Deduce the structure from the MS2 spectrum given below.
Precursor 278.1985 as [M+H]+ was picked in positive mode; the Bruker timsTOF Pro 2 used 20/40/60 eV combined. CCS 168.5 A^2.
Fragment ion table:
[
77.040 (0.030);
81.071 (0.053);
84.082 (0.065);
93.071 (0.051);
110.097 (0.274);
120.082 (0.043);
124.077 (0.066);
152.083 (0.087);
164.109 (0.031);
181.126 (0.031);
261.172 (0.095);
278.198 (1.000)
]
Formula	C14H23N5O
Smiles	CCc1c(C(=O)N2CC3CCCC3(N)C2)nnn1CC
